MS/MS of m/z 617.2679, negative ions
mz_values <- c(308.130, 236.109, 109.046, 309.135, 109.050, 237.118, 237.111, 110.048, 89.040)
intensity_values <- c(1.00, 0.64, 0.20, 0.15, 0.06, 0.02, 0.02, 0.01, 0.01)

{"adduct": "[2M-H]-", "neutral_mass": "309.1376", "formula": "C16H20FNO4", "fragments": "308.130 C16H19FNO4-; 236.109 C13H15FNO2-; 109.046 C7H6F-", "smiles": "Cc1ccc(F)c(C(=O)N(CCC(=O)O)C2CCOCC2)c1", "instrument": "Bruker timsTOF Pro 2", "collision_energy": "20/40/60 eV combined", "ccs": "241.5"}
